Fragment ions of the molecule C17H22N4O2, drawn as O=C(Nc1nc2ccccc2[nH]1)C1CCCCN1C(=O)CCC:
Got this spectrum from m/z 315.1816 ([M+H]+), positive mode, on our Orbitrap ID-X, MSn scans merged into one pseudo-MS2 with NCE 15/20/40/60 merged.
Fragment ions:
idx|peak_mz|int|label
1|41.039|4|C3H5+
2|43.054|5|C3H7+
3|56.049|8|C3H6N+
4|67.054|3|C5H7+
5|71.049|6|C4H7O+
6|84.081|93|C5H10N+
7|134.071|2|C7H8N3+
8|154.123|32|C9H16NO+
9|182.118|100|C10H16NO2+
